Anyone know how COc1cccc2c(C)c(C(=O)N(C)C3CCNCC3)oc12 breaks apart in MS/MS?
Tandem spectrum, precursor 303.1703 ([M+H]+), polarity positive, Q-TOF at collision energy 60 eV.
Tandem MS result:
m/z 133.0658 intensidad 999 (C9H9O+); m/z 189.0558 intensidad 914 (C11H9O3+); m/z 103.0553 intensidad 881 (C8H7+); m/z 118.0420 intensidad 659 (C8H6O+); m/z 84.0820 intensidad 488 (C5H10N+); m/z 90.0481 intensidad 414; m/z 77.0395 intensidad 344 (C6H5+); m/z 174.0319 intensidad 300; m/z 148.0529 intensidad 242 (C9H8O2+); m/z 146.0379 intensidad 190 (C9H6O2+); m/z 79.0554 intensidad 120 (C6H7+); m/z 105.0711 intensidad 115 (C8H9+); m/z 89.0398 intensidad 107; m/z 161.0593 intensidad 99 (C10H9O2+); m/z 131.0493 intensidad 66 (C9H7O+); m/z 102.0477 intensidad 60 (C8H6+); m/z 82.0672 intensidad 44 (C5H8N+); m/z 130.0415 intensidad 44 (C9H6O+); m/z 115.0539 intensidad 43 (C9H7+); m/z 91.0557 intensidad 39
Collision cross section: 178.6
